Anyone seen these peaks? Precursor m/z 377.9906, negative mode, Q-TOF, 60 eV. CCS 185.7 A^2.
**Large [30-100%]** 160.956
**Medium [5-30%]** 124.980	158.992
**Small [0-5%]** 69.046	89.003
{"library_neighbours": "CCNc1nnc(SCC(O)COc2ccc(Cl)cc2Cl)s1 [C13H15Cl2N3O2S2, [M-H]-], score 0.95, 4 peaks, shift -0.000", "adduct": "[M-H]-", "candidate_formulas": "C13H15Cl2N3O2S2 (-1.0 ppm), C8H9ClF3N5O5S (+3.6 ppm), C10H10Cl2F3N3O5 (+7.7 ppm); 162 CHNOPSFCl formulas within 10 ppm", "formula": "C13H15Cl2N3O2S2", "fragments": "160.956 C6H3Cl2O-, 124.980 C6H2ClO-", "rdbe": "7", "smiles": "CCNc1nnc(SCC(O)COc2cc(Cl)ccc2Cl)s1"}
